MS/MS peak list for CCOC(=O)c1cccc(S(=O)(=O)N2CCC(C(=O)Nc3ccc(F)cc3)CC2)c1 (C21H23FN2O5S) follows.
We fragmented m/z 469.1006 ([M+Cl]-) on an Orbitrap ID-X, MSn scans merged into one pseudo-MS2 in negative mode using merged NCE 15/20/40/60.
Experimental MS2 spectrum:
79.981 11 H2NO2S-
91.043 13 C6H5N-
110.041 8 C6H5FN-
121.029 14 C7H5O2-
135.033 22
156.012 21 C6H6NO2S-
164.072 20
213.023 18 C9H9O4S-
228.034 100 C9H10NO4S-
433.124 62 C21H22FN2O5S-
469.101 27
